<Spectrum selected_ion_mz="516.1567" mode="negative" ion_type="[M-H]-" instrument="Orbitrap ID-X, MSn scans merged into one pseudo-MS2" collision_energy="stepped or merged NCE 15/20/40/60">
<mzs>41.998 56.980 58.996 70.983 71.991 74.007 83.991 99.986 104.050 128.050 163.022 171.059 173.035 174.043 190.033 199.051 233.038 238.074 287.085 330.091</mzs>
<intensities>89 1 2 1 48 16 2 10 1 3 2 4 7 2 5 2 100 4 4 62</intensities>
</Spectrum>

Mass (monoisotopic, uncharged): 517.1631. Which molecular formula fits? C23H27N5O7S. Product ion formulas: 330.091 C16H16N3O3S-, 233.038 C11H9N2O2S-, 74.007 C2H4NS-, 71.991 C2H2NS-, 41.998 CNO-. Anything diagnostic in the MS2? 41.998 = cyanate. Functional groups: carboxylic acid, amide, lactam, imide, urea, thioether, benzene ring. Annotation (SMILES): CCN1CCN(C(=O)NC(C(=O)NC2C(=O)N3C2SC(C)(C)C3C(=O)O)c2ccccc2)C(=O)C1=O. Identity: piperacillin.
